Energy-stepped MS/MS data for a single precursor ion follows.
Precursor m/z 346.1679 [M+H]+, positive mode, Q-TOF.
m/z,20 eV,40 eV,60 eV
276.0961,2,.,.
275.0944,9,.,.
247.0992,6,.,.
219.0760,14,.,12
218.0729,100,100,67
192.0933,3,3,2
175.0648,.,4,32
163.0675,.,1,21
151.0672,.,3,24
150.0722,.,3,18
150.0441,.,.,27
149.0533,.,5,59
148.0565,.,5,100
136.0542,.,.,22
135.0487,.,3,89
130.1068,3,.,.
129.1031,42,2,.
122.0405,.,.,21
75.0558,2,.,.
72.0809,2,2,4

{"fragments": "218.0729 C11H9FN3O+; 163.0675 C9H8FN2+; 129.1031 C6H13N2O+", "formula": "C17H20FN5O2", "smiles": "Cc1cc(NC(=O)NCC(=O)NCC2CC2)nn1-c1cccc(F)c1"}
